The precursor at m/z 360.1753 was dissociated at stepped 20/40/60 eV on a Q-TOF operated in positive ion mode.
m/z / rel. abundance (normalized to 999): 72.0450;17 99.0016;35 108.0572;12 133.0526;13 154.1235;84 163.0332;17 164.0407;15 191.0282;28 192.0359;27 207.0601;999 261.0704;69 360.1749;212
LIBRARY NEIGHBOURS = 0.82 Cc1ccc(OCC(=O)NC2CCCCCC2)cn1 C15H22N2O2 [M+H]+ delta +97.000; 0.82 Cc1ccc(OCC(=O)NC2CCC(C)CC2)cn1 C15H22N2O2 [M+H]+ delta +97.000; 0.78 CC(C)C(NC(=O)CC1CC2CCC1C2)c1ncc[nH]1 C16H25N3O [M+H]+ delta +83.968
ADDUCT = [M+H]+
CANDIDATE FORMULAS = C9H26FN9OS2 (-1.5 ppm), C19H25N3O2S (+3.6 ppm), C15H31ClFNO3S (-4.7 ppm); 63 CHNOPSFCl formulas within 10 ppm
FORMULA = C19H25N3O2S
GROUPS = amide, methoxy, thioether, benzene ring, imidazole
SMILES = COc1cccc(-n2ccnc2SCCC(=O)NC2CCCCC2)c1
